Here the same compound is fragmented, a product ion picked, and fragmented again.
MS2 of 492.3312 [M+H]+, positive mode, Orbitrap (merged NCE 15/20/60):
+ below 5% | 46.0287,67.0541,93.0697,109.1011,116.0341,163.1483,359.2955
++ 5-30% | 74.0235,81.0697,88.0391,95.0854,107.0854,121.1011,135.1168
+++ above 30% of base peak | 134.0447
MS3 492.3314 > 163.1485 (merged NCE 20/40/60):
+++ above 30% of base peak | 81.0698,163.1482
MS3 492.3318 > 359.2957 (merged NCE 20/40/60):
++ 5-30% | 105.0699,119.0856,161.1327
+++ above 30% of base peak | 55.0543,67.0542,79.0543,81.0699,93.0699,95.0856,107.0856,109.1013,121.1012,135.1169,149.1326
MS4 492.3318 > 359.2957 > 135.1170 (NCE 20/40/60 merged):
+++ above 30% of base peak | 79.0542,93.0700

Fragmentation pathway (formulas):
C28H46NO6+ -(C16H27NO6)-> C12H19+
C28H46NO6+ -(C4H7NO4)-> C24H39O2+ -(C14H24O2)-> C10H15+
FORMULA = C28H45NO6
SMILES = CC(CCC(=O)O)C1CCC2C3CCC4CC(OC(=O)C(N)CC(=O)O)CCC4(C)C3CCC12C
NAME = alpha-2,3-sialyltransferase-IN-1
